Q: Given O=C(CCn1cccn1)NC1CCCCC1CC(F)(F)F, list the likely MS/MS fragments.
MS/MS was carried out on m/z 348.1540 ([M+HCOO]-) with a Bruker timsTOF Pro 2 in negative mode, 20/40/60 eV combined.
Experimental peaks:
67.0304	16
140.0879	3
262.1356	4
282.1423	100
302.1484	45
CCS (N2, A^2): 176.3
